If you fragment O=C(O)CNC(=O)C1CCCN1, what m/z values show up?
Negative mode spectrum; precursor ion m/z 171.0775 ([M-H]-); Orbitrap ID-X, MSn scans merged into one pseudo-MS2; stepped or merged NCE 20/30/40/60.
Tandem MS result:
{58.0294, 11%},{74.0243, 11%},{99.0561, 11%},{125.0717, 10%},{127.0874, 33%},{171.0774, 100%}
